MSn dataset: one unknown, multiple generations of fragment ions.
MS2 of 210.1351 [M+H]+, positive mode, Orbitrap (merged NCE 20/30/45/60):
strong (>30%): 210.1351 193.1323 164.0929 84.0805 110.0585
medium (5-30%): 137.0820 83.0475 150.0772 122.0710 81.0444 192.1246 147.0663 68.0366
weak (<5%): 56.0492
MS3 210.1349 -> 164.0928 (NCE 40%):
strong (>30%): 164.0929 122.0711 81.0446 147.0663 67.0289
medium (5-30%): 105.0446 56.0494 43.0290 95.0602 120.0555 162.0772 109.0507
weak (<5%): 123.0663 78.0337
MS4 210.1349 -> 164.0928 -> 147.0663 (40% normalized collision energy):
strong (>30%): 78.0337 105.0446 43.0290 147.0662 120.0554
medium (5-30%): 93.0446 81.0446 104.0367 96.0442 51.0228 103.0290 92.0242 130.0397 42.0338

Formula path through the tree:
C9H16N5O+ -(C2H6O)-> C7H10N5+ -(H3N)-> C7H7N4+
Which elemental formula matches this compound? C9H15N5O. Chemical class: Organic nitrogen compounds > Organonitrogen compounds > Amines. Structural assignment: c1(=N)nc(N2CCCCC2)cc(N)n1O. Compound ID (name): minoxidil.
